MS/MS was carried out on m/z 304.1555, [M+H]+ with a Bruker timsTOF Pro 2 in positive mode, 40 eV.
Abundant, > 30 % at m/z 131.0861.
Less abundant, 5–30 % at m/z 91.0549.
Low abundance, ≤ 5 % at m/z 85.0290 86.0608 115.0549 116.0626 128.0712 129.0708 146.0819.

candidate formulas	C15H26FNS2 (-2.8 ppm), C17H21NO4 (+3.8 ppm), C15H18FN5O (-4.3 ppm), C12H19F2N5O2 (-8.1 ppm); 24 CHNOPSFCl formulas within 10 ppm
formula	C17H21NO4
precursor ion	C17H22NO4+
fragments	131.0861 C10H11+, 129.0708 C10H9+, 91.0549 C7H7+
diagnostic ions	91.0549 = benzyl/tropylium
groups	carboxylic acid, amide, benzene ring, morpholine
smiles	C(C(=O)O)C1CN(C(=O)C2CCCc3ccccc32)CCO1
